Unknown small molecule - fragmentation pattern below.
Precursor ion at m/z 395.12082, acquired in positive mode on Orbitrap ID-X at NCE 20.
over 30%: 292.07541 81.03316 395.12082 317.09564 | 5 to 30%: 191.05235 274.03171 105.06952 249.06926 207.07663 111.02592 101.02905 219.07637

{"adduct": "[M+H]+", "formula": "C17H22N4O3S2", "groups": "amide, sulfonamide, thioether, benzene ring, pyrazole", "smiles": "Cn1cc(C(=O)NCCc2ccccc2)c(S(=O)(=O)N2CCSCC2)n1", "name": "1-METHYL-N-(2-PHENYLETHYL)-3-(THIOMORPHOLINE-4-SULFONYL)-1H-PYRAZOLE-4-CARBOXAMIDE"}
